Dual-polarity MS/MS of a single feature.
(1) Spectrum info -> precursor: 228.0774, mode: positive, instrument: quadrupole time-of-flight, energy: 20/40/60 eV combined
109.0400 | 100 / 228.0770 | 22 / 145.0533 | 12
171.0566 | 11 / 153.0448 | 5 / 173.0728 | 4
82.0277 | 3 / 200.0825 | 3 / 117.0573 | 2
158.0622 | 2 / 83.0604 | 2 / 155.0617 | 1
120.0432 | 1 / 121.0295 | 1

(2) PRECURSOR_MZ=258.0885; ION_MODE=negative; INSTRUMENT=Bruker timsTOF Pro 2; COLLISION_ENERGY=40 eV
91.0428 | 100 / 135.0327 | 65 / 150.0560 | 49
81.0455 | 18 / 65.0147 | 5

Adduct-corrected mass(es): 259.0963 from 228.0774 as [M+H-CH3OH]+; 259.0958 from 258.0885 as [M-H]-.
Molecular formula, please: C13H13N3O3. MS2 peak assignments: from the [M+H-CH3OH]+ precursor, 171.0566 C10H7N2O+, 109.0400 C5H5N2O+. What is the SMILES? COC(=O)c1cccc(NC(=O)c2cnn(C)c2)c1. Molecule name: methyl 3-(1-methyl-1H-pyrazole-4-amido)benzoate.
